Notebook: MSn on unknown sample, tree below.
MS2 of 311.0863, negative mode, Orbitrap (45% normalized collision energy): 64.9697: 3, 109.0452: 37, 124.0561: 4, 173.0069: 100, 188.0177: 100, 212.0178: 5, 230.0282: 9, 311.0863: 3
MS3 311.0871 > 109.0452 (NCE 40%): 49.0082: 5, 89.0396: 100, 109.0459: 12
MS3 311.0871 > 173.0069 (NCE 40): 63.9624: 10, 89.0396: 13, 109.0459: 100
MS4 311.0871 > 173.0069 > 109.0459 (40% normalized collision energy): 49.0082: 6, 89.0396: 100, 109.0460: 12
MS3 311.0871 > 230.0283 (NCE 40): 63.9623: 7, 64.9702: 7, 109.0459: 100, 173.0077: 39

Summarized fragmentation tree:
C14H16FN2O3S- -(C7H10N2O3S)-> C7H6F-
ADDUCT: [M-H]-
FORMULA: C14H17FN2O3S
SMILES: Cc1cc(F)ccc1S(=O)(=O)NCC(O)c1cccn1C
